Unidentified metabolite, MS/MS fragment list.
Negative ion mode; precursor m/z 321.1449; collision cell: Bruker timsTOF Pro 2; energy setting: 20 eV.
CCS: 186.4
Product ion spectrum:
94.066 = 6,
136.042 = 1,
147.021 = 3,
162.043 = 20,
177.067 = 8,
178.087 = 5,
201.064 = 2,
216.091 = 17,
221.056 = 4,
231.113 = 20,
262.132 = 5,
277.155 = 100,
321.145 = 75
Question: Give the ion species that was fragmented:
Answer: [M-H]-
Question: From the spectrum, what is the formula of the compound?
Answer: C16H22N2O5
Question: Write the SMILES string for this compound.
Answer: CCOC1CC(NC(=O)c2cc(OC)ccn2)(C(=O)O)C1(C)C
Question: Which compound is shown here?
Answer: 3-ethoxy-1-(4-methoxypyridine-2-amido)-2,2-dimethylcyclobutane-1-carboxylic acid
